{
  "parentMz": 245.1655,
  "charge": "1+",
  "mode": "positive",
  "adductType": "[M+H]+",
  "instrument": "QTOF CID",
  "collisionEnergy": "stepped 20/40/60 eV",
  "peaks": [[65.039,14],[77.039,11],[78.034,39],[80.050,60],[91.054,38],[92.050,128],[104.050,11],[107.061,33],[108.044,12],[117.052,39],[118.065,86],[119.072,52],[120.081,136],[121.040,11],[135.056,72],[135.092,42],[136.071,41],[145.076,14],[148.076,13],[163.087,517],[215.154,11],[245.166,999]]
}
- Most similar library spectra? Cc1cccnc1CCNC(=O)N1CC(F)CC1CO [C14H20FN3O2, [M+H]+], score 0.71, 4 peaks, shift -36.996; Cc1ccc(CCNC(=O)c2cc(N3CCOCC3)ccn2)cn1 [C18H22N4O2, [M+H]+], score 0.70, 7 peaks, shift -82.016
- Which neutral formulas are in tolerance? C12H21FN2O2 (-2.0 ppm), C15H20N2O (+2.7 ppm), C14H25ClO (-4.8 ppm), C8H17FN8 (+9.0 ppm); 6 CHNOPSFCl formulas within 10 ppm
- What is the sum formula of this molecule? C15H20N2O
- Annotate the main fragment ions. 163.087 C9H11N2O+, 135.092 C8H11N2+, 135.056 C7H7N2O+, 120.081 C8H10N+, 119.072 C8H9N+, 118.065 C8H8N+, 92.050 C6H6N+, 80.050 C5H6N+
- Elucidated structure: O=C(NC1CCCCC1)c1ccnc(C2CC2)c1
- Name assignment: N-cyclohexyl-2-cyclopropylpyridine-4-carboxamide
